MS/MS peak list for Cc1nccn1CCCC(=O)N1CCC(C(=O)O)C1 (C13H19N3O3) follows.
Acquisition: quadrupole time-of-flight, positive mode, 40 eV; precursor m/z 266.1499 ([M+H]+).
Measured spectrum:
m/z;int (%);Annotation
69.034;3;C4H5O+
70.065;21;C4H8N+
96.044;5;C5H6NO+
98.060;22;C5H8NO+
114.055;6;C5H8NO2+
116.071;9;C5H10NO2+
124.039;8;C6H6NO2+
142.050;23;C6H8NO3+
184.097;100;C9H14NO3+
Ion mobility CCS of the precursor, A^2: 233.9
